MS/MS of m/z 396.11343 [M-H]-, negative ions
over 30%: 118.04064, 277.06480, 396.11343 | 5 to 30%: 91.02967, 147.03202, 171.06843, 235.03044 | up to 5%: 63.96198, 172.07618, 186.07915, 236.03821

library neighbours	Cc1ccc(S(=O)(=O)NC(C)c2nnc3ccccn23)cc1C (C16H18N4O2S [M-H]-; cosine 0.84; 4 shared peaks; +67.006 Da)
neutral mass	397.1209
formula	C19H19N5O3S
rdbe	13
smiles	CC(NS(=O)(=O)c1cc2c3c(c1)CC(=O)N3CCC2)c1nnc2ccccn12
instrument	Orbitrap ID-X
collision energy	merged NCE 20/30/60
